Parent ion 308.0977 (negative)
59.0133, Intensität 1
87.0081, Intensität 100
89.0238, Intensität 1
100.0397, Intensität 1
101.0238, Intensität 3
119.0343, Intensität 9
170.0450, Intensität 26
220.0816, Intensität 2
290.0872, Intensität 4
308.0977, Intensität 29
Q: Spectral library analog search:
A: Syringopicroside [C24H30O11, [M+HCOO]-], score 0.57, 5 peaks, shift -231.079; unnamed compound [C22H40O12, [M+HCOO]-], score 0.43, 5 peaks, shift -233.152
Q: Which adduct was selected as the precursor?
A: [M-H]-
Q: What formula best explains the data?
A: C11H19NO9
Q: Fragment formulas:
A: 170.0450 C7H8NO4-, 119.0343 C4H7O4-, 87.0081 C3H3O3-
Q: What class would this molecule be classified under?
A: Carbohydrates and carbohydrate conjugates
Q: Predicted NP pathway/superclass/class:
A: Carbohydrates / Aminosugars and aminoglycosides / Aminosugars
Q: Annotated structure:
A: CC(=O)NC1C(O)CC(O)(C(=O)O)OC1C(O)C(O)CO
Q: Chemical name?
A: N-acetylneuraminic acid
Q: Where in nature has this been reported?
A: Homo sapiens
Q: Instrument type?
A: Orbitrap ID-X
Q: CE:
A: 15% (normalized)
